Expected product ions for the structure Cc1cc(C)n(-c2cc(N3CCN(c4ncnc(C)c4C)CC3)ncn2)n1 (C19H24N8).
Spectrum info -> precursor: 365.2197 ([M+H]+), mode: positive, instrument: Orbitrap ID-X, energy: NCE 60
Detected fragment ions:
44.050 [67]
66.034 [36]
93.045 [31]
97.076 [39]
107.060 [25]
123.092 [39]
133.076 [29]
150.103 [999]
176.118 [102]
216.125 [303]
242.140 [273]
